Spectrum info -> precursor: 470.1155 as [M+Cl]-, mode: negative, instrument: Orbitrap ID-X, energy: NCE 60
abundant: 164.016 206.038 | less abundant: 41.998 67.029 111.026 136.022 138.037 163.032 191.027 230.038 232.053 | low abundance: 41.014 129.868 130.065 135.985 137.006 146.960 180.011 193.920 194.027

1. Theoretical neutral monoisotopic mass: 435.1477
2. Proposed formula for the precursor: C21H21ClN7O2S-
3. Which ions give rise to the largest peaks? 138.037 C7H8NS-, 136.022 C7H6NS-, 67.029 C3H3N2-, 41.998 CNO-
4. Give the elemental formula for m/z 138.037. C7H8NS-
5. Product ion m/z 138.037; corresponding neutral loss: C14H13ClN6O2
6. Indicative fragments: 41.998 = cyanate
7. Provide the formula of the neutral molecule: C21H21N7O2S
8. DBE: 15
9. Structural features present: amide, benzene ring, indole, thiophene
10. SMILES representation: Cn1c(C(=O)NCCNC(=O)c2c(-n3cnnn3)sc3c2CCC3)cc2ccccc21
